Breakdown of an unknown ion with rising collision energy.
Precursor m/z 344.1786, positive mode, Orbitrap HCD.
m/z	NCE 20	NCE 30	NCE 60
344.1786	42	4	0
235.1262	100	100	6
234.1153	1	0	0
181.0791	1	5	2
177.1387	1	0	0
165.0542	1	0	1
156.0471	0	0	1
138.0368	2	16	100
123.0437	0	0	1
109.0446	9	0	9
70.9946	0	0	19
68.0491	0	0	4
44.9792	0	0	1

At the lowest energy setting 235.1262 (C13H19N2S+) is the base peak; at the highest, 138.0368 (C7H8NS+) is.
Question: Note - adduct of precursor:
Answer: [M+H]+
Question: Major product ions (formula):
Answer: 235.1262 C13H19N2S+, 138.0368 C7H8NS+
Question: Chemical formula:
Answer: C19H25N3OS
Question: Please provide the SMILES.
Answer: C1CCC(COc2cccc(C)n2)CN1Cc1csc(C2CC2)n1
